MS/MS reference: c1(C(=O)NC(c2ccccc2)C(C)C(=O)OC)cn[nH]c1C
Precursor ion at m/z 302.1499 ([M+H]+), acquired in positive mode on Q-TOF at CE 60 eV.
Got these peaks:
77.0392:381[C6H5+] 79.0546:73[C6H7+] 82.0298:90 82.0535:22[C4H6N2+] 91.0548:487[C7H7+] 93.0707:57[C7H9+] 105.0346:131 106.0658:122[C7H8N+] 109.0403:999[C5H5N2O+] 115.0547:137[C9H7+] 117.0706:91[C9H9+] 121.0652:646
CCS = 180.6
